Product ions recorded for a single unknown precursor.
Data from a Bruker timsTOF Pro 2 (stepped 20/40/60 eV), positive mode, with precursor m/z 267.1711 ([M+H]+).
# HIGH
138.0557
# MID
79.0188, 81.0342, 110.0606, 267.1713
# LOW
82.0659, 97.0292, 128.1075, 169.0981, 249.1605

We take [M+H]+, so the intact neutral weighs 267.1711 - 1.0073 = 266.1638 Da.
Entry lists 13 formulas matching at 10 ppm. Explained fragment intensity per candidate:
C7H22N8OS +0.4 ppm, 71%
C14H22N2O3 +2.9 ppm, 100%
C9H23ClN6O +6.1 ppm, 70%
C7H19FN8O2 +8.7 ppm, 6%
C14H22N2O3 is favoured by the fragmentation data (+2.9 ppm; RDBE 5).
Here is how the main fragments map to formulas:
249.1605 C14H21N2O2+, loss of water (H2O)
138.0557 C7H8NO2+, loss of C7H15NO
110.0606 C6H8NO+, loss of C8H15NO2
81.0342 C5H5O+, loss of C9H18N2O2
79.0188 C5H3O+, loss of C9H20N2O2
Which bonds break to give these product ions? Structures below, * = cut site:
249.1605 *C1CCCCC1N(C)Cc1ccc(C(=O)NC)o1
138.0557 *Cc1ccc(C(=O)NC)o1
110.0606 *c1ccc(CN(*)C)o1
81.0342 *Cc1ccc(*)o1
ID: C1CCCC(N(C)Cc2ccc(C(=O)NC)o2)C1O  FORMULA: C14H22N2O3
